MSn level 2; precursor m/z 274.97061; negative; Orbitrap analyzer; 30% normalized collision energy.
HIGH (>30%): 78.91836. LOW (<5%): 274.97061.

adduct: [M-H]-
neutral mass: 275.9786
formula: C13H9BrO2
fragments: 78.91836 Br-
diagnostic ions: 78.91836 = bromide
smiles: O=C(O)c1ccc(-c2cccc(Br)c2)cc1
